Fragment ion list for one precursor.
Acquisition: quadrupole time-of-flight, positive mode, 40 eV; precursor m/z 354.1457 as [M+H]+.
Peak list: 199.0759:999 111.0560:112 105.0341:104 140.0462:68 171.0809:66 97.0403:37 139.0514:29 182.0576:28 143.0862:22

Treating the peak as [M+H]+ leaves a neutral of 354.1457 - 1.0073 = 353.1384 Da.
10 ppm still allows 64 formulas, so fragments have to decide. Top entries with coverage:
C12H19N9O2S +0.5 ppm, 100%
C16H20FN3O5 -0.8 ppm, 100%
C17H24NO5P -2.2 ppm, 100%
C19H19N3O4 +2.5 ppm, 100%
C14H20ClN7O2 +4.9 ppm, 100%
Fragment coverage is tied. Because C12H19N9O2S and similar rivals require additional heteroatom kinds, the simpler C19H19N3O4 is chosen (+2.5 ppm; RDBE 12).
Major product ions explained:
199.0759 C13H11O2+, loss of C6H9N3O2
171.0809 C12H11O+, loss of C7H9N3O3
140.0462 C5H6N3O2+, loss of C14H14O2
111.0560 C5H7N2O+, loss of C14H13NO3
105.0341 C7H5O+, loss of C12H15N3O3
97.0403 C4H5N2O+, loss of C15H15NO3
Explained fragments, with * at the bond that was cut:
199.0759 *C(=O)c1c(-c2ccccc2)oc(C)c1C
171.0809 *c1c(-c2ccccc2)oc(C)c1C
In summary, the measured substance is Cc1oc(-c2ccccc2)c(C(=O)N2CCN3C(=O)NC(=O)C3C2)c1C, of composition C19H19N3O4.
